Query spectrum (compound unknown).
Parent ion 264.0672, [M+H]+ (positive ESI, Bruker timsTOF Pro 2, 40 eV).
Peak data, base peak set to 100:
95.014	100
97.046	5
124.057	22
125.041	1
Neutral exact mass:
263.0594
Give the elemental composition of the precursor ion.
C13H11FNO4+
Product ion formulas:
124.057 C7H7FN+, 97.046 C6H6F+
Formula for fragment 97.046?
C6H6F+
Proposed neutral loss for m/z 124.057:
C6H4O4
Elemental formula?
C13H10FNO4
Rings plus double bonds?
9
Which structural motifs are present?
carboxylic acid; amide; benzene ring; furan; aryl fluoride
Inferred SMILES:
O=C(NC(C(=O)O)c1ccccc1F)c1ccoc1
Name:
2-(2-fluorophenyl)-2-[(furan-3-yl)formamido]acetic acid
